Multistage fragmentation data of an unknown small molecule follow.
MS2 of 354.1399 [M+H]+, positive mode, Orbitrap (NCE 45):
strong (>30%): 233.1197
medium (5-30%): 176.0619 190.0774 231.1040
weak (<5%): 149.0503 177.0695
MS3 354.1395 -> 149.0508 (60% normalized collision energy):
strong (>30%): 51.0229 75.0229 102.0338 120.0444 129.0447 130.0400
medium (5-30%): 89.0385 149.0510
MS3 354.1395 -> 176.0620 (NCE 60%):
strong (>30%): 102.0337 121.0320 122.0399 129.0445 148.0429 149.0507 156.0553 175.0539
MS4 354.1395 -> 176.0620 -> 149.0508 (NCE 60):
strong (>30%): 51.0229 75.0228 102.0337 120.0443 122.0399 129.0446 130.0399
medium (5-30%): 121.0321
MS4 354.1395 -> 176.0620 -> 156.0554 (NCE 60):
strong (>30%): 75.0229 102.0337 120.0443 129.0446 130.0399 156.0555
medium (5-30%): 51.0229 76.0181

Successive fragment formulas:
C15H21FN5O2S+ -(C7H15N3O2S)-> C8H6FN2+
C15H21FN5O2S+ -(C6H14N2O2S)-> C9H7FN3+ -(CHN)-> C8H6FN2+
C15H21FN5O2S+ -(C6H14N2O2S)-> C9H7FN3+ -(FH)-> C9H6N3+
Q: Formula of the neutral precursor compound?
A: C15H20FN5O2S
Q: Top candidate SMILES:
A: CC(C)NS(=O)(=O)N1CCN(c2ncnc3c(F)cccc23)CC1
